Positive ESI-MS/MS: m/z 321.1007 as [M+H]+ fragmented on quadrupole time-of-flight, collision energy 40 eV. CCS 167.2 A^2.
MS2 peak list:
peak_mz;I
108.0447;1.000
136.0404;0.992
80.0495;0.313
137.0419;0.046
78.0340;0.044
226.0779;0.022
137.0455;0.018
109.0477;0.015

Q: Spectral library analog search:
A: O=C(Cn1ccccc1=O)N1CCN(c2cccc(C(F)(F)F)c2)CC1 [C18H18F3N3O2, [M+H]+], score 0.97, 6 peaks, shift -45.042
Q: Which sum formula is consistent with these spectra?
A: C16H17ClN2O3
Q: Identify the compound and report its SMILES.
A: CC(CNC(=O)Cn1ccccc1=O)Oc1ccc(Cl)cc1
